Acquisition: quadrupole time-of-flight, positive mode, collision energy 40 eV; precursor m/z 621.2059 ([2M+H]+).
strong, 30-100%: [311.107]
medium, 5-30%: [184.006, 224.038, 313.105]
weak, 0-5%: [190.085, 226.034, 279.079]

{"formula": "C14H18N2O4S", "fragments": "224.038 C10H10NO3S+; 184.006 C7H6NO3S+", "smiles": "C=CCNS(=O)(=O)c1cccc(C(=O)N2CC(OC)C2)c1"}
